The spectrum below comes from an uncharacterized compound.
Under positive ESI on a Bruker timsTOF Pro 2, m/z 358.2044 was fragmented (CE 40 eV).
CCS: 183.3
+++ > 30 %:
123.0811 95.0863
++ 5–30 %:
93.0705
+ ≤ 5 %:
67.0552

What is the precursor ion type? [M+H]+
Identify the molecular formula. C19H24FN5O
Suggested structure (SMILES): CC1(F)CN(C(=O)C23CCCCC2C3)CCN(c2cnc(C#N)cn2)C1
